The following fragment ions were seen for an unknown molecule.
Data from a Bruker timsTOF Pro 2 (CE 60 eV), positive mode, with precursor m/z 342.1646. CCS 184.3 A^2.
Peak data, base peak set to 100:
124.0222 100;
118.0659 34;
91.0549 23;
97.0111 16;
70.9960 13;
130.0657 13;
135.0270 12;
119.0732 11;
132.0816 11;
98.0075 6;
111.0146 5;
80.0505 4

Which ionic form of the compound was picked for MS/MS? [M+H]+. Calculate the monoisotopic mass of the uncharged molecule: 341.1562. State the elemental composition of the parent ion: C19H24N3OS+. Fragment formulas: 135.0270 C8H7S+, 130.0657 C9H8N+, 124.0222 C6H6NS+, 118.0659 C8H8N+, 91.0549 C7H7+. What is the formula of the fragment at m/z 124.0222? C6H6NS+. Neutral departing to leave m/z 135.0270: C11H17N3O. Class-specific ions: 91.0549 = benzyl/tropylium. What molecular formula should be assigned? C19H23N3OS. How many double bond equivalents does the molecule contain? 10. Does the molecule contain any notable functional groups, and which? amide, tertiary amine, benzene ring, thiazole. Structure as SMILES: c1ccc2c(c1)CC(C(=O)NC)N(Cc1cnc(C3CCC3)s1)C2.
